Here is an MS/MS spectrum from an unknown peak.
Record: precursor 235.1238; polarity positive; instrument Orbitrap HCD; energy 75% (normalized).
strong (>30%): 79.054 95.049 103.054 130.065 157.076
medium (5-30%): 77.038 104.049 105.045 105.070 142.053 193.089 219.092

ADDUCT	[M+H]+
FORMULA	C16H14N2
CLASS	Benzodiazines
GROUPS	benzene ring
SMILES	c1ccccc1-c1cnc2cc(C)c(C)cc2n1
NAME	6,7-Dimethyl-2-phenylquinoxaline
